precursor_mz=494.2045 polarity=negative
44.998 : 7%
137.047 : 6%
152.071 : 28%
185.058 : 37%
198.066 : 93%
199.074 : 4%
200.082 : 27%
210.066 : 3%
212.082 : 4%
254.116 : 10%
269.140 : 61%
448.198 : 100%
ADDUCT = [M+HCOO]-
NEUTRAL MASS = 449.2063
CANDIDATE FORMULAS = C24H27N5O4 (0.0 ppm), C19H36ClF3NO3P (-2.3 ppm), C22H32FN5S2 (-4.5 ppm); 71 CHNOPSFCl formulas within 5 ppm
FORMULA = C24H27N5O4
PRECURSOR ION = C25H28N5O6-
FRAGMENTS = 448.198 C24H26N5O4-, 210.066 C12H8N3O-
SMILES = COc1ccc(-c2ccc(N3CCN(C(=O)Nc4cc(OC)cc(OC)c4)CC3)nn2)cc1
INSTRUMENT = Orbitrap ID-X
COLLISION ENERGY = stepped or merged NCE 15/20/60
